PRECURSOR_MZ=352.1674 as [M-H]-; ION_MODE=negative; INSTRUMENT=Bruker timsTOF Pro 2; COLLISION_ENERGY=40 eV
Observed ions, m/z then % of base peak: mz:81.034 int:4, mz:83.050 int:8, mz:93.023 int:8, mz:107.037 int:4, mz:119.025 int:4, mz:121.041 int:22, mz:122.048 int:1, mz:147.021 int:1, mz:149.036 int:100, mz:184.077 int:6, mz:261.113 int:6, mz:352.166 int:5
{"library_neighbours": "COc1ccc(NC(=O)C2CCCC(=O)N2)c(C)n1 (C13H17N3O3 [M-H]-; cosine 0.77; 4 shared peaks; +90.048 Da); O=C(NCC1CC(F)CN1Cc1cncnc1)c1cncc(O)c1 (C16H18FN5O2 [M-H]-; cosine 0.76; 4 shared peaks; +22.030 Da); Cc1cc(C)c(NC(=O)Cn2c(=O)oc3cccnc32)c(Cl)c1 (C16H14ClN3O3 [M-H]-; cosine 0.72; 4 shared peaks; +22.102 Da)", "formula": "C20H23N3O3", "rdbe": "11", "smiles": "CN1C(=O)CCCC1C(=O)NCc1ccnc(OCc2ccccc2)c1"}
